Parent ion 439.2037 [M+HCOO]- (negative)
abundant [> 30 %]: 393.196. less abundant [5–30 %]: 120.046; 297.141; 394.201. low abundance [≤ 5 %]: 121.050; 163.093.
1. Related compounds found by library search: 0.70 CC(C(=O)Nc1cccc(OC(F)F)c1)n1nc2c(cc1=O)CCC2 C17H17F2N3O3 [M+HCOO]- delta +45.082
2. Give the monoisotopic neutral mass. 394.2057
3. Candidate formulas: C24H27FN2O2 (-0.4 ppm), C16H29ClF2N6O (-1.1 ppm), C17H32F5O2P (-1.3 ppm), C19H33ClF2N2S (+8.6 ppm), C14H31N6O5P (-9.8 ppm); 65 CHNOPSFCl formulas within 10 ppm
4. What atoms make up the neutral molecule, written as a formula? C24H27FN2O2
5. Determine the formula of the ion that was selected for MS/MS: C25H28FN2O4-
6. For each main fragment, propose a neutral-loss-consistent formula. 393.196 C24H26FN2O2-, 297.141 C18H18FN2O-, 120.046 C7H6NO-
7. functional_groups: amide; benzene ring; piperidine; aryl fluoride
8. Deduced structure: O=C(NC1CCN(C(=O)C2(c3cccc(F)c3)CCCC2)CC1)c1ccccc1
9. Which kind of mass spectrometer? Bruker timsTOF Pro 2
10. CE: 40 eV
11. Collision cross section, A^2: 209.6
